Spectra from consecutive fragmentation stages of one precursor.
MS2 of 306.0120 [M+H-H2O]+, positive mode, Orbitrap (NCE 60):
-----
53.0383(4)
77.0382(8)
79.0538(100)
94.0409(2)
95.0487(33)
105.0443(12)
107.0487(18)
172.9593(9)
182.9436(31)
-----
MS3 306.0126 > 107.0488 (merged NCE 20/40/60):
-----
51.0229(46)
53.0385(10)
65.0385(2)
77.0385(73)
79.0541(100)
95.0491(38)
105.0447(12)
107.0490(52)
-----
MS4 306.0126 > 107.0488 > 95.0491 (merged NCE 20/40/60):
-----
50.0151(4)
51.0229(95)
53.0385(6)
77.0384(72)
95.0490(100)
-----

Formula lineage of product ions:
C14H13BrNO2+ -(C7H6BrNO)-> C7H7O+ -(C)-> C6H7O+
FORMULA	C14H14BrNO3
SMILES	O=C(NCCC(O)c1ccoc1)c1cccc(Br)c1
